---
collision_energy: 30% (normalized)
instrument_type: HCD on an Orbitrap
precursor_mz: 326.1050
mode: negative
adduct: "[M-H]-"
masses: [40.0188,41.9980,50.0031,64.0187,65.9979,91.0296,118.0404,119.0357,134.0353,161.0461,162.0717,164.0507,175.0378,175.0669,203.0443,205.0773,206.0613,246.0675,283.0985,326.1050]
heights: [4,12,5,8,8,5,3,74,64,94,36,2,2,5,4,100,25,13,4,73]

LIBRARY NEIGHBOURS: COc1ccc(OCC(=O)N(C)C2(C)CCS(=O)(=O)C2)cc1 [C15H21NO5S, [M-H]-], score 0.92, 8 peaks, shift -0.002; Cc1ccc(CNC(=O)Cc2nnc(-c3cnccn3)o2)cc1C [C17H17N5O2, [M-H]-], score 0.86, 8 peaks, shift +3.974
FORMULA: C16H14FN5O2
FRAGMENTS: 162.0717 C10H9FN-, 161.0461 C7H5N4O-, 134.0353 C6H4N3O-, 119.0357 C5H3N4-, 41.9980 CNO-
RDBE: 12
SMILES: CC(NC(=O)Cc1nnc(-c2cnccn2)o1)c1ccc(F)cc1
NAME: N-[1-(4-FLUOROPHENYL)ETHYL]-2-[5-(PYRAZIN-2-YL)-1,3,4-OXADIAZOL-2-YL]ACETAMIDE
